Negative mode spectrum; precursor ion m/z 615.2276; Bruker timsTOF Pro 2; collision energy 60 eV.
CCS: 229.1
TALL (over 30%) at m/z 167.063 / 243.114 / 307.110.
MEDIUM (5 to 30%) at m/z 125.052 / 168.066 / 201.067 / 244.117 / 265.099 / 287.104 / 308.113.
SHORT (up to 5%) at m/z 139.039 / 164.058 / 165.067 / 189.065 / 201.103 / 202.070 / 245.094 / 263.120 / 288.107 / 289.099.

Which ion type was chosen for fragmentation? [2M-H]-
Elemental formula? C15H17FN2O4
Please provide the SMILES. C1(C(=O)Nc2cc(NC(C)=O)ccc2F)CCC(C(=O)O)C1
